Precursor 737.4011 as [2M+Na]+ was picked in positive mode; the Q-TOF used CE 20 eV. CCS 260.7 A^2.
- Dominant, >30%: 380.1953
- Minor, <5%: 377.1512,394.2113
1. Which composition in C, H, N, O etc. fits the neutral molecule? C20H27N3O3
2. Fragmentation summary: 380.1953 C20H27N3NaO3+
